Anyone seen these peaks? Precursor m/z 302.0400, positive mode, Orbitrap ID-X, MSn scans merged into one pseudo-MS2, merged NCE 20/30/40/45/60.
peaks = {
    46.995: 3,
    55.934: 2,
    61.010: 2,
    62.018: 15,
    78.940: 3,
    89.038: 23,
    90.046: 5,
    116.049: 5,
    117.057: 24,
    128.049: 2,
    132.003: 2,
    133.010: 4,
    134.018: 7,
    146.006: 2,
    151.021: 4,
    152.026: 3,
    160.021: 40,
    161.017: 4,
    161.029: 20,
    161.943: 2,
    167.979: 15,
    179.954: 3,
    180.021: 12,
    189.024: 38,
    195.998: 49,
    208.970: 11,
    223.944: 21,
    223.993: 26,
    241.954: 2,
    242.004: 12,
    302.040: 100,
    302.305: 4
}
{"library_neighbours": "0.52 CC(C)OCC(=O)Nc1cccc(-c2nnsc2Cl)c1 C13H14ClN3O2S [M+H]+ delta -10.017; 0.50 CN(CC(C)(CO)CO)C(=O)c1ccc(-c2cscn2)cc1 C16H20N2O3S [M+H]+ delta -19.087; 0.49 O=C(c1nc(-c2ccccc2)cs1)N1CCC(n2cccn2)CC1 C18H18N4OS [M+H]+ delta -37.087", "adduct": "[M+H]+", "neutral_mass": "301.0328", "formula": "C16H12ClNOS", "neutral_losses": "C6H6 (benzene) to 223.993", "smiles": "Cn1c(=O)c(Sc2ccccc2)c(Cl)c2ccccc21"}
